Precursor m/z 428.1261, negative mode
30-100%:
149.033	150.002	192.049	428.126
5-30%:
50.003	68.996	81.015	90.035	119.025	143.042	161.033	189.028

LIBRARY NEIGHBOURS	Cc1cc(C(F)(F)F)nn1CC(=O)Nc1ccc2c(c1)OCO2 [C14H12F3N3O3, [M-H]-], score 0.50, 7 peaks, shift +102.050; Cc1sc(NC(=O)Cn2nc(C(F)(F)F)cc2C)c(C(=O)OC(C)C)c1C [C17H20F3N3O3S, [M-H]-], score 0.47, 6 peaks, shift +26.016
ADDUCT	[M-H]-
NEUTRAL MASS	429.1334
CANDIDATE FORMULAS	C19H22F3N3O3S (0.0 ppm), C17H24F4NO5P (+1.3 ppm), C16H24ClN7O3S (-3.8 ppm); 100 CHNOPSFCl formulas within 5 ppm
FORMULA	C19H22F3N3O3S
FRAGMENTS	192.049 C10H10NOS-; 189.028 C7H4F3N2O-; 150.002 C7H4NOS-; 149.033 C5H4F3N2-; 143.042 C6H5F2N2-
SMILES	CCOC(=O)c1c(NC(=O)Cn2nc(C(F)(F)F)cc2C)sc2c1CCC(C)C2
INSTRUMENT	Orbitrap ID-X, MSn scans merged into one pseudo-MS2
COLLISION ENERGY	stepped or merged NCE 20/40/45/60
